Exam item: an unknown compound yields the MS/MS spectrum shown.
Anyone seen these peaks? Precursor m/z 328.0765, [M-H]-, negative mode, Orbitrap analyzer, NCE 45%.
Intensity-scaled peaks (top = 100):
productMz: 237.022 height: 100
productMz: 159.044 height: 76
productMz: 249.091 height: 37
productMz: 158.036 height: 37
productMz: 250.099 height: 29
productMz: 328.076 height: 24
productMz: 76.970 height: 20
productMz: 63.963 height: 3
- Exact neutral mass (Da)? 329.0834
- Give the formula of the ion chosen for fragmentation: C16H14N3O3S-
- Key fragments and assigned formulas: 249.091 C15H11N3O-; 237.022 C9H7N3O3S-; 158.036 C8H4N3O-
- State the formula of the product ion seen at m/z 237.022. C9H7N3O3S-
- Neutral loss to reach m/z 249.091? CH3O2S
- Determine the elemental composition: C16H15N3O3S
- Calculate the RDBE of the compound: 11
- Groups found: aniline nitrogen; sulfonamide; benzene ring; pyrimidine
- Predicted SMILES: CS(=O)(=O)Nc1ccc2ncn(Cc3ccccc3)c(=O)c2c1
